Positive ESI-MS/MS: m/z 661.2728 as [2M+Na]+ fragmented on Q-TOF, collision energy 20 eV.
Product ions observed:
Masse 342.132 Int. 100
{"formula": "C17H21NO5"}
